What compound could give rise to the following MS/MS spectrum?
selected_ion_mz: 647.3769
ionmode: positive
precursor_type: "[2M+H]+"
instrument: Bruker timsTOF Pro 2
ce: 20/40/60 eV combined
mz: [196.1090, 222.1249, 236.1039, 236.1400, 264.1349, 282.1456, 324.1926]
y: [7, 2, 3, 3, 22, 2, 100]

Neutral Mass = 323.1845
Formula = C16H25N3O4
Groups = ester; methoxy
Smiles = COC(=O)C1CCc2nnc(C3(OC(C)C)CCOC3)n2CC1
Name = methyl 3-[3-(propan-2-yloxy)oxolan-3-yl]-5H,6H,7H,8H,9H-[1,2,4]triazolo[4,3-a]azepine-7-carboxylate
